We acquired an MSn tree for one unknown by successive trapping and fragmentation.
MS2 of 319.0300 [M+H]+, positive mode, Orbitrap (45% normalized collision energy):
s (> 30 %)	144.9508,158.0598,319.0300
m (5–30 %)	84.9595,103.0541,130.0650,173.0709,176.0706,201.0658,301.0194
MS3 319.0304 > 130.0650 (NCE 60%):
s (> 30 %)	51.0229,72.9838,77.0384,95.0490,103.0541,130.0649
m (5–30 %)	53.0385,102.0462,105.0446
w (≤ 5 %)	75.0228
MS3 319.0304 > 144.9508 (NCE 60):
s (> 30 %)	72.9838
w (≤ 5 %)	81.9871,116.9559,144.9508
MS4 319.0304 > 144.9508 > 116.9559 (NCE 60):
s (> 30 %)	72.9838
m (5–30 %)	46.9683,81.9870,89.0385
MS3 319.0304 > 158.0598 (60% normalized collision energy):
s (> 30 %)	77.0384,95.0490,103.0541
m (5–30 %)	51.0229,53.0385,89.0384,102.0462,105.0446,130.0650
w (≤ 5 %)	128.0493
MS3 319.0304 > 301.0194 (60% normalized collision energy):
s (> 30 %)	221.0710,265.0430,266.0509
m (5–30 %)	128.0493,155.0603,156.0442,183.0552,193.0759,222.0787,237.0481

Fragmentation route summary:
C15H12ClN2O2S+ -(C6H4ClNO2S)-> C9H8N+
C15H12ClN2O2S+ -(C10H10N2O)-> C5H2ClOS+ -(CO)-> C4H2ClS+
C15H12ClN2O2S+ -(C5H4ClNOS)-> C10H8NO+
C15H12ClN2O2S+ -(H2O)-> C15H10ClN2OS+
What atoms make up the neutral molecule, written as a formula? C15H11ClN2O2S
What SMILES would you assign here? O=C(NCc1cncc(-c2ccoc2)c1)c1ccc(Cl)s1
